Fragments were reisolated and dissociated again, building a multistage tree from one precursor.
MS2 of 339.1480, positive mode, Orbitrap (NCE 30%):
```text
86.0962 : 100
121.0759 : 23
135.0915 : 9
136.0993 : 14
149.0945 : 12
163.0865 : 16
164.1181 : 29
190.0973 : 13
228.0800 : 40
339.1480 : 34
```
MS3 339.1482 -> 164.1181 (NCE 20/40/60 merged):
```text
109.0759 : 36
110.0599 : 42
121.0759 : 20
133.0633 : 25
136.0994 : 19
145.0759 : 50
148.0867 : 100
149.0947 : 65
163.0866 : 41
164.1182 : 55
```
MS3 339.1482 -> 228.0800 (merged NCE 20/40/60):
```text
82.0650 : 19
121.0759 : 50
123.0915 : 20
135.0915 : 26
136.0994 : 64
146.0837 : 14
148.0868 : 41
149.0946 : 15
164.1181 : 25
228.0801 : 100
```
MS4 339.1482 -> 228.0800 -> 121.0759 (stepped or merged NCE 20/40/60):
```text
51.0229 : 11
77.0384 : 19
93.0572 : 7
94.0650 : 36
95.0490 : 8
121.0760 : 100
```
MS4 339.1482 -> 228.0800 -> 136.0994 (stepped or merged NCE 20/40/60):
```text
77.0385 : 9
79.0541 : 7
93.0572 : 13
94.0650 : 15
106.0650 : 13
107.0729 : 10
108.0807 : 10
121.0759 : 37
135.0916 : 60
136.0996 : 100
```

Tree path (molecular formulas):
C15H23N4O3S+ -(C6H9NO3S)-> C9H14N3+
C15H23N4O3S+ -(C6H9NO)-> C9H14N3O2S+ -(C2H5NO2S)-> C7H9N2+
C15H23N4O3S+ -(C6H9NO)-> C9H14N3O2S+ -(CH2NO2S)-> C8H12N2+
Adduct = [M+H]+
Formula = C15H22N4O3S
Smiles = Cc1cc2c(cc1NC(=O)NC1CCCC1)N(C)S(=O)(=O)N2C
